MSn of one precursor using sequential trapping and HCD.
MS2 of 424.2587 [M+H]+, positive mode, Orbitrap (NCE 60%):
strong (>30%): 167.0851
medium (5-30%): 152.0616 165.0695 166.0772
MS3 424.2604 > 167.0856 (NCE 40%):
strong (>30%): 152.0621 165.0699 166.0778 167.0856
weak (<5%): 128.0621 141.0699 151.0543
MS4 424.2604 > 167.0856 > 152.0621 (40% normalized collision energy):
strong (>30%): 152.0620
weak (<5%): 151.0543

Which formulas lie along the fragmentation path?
C25H34N3O3+ -(C12H23N3O3)-> C13H11+ -(CH3)-> C12H8+
1. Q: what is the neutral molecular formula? C25H33N3O3
2. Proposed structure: CCC(C)C(NC(=O)N1CCN(C(c2ccccc2)c2ccccc2)CC1)C(=O)OC
